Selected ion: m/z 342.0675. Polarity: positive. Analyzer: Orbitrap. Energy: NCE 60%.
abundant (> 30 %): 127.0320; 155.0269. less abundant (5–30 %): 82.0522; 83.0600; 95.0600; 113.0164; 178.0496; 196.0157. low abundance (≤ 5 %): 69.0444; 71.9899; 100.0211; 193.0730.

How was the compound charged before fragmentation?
[M+H]+
Deduce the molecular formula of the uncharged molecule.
C14H16ClN3O3S
Give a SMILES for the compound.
COc1cc(OC)c(NC(=O)CSc2nccn2C)cc1Cl
